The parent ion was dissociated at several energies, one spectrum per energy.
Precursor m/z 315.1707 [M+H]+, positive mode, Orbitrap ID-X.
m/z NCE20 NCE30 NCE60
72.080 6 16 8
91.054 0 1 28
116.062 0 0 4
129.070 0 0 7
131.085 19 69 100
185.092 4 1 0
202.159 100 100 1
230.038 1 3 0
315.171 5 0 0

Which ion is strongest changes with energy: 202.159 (C14H20N+) at the low end, 131.085 (C10H11+) at the high end.
{"fragments": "202.159 C14H20N+; 131.085 C10H11+; 91.054 C7H7+; 72.080 C4H10N+", "formula": "C18H22N2O3", "smiles": "CCCN(Cc1nc(C(=O)O)co1)C1CCc2ccccc2C1"}
